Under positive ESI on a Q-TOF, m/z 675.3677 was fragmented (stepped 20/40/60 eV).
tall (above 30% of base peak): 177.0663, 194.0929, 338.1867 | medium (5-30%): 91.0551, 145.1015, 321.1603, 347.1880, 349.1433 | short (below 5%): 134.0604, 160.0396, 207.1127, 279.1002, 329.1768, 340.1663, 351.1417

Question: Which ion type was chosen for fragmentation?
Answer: [2M+H]+
Question: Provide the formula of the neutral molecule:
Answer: C20H23N3O2
Question: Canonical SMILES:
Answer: NC(=O)c1cccc(CNC(=O)NC(c2ccccc2)C2CCC2)c1
